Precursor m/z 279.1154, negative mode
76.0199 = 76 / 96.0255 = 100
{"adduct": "[M-H]-", "candidate_formulas": "C16H21ClO2 (-1.2 ppm), C14H17FN2O3 (+1.3 ppm), C12H19F3N2S (+2.0 ppm), C14H20N2O2S (-6.7 ppm), C7H14F2N8O2 (+6.8 ppm); 25 CHNOPSFCl formulas within 10 ppm", "formula": "C14H17FN2O3", "precursor_ion": "C14H16FN2O3-", "fragments": "96.0255 C5H3FN-", "smiles": "O=C(O)CCC1CCCCN1C(=O)c1ccncc1F", "name": "3-[1-(3-fluoropyridine-4-carbonyl)piperidin-2-yl]propanoic acid", "instrument": "Bruker timsTOF Pro 2", "collision_energy": "60 eV", "ccs": "163.4"}
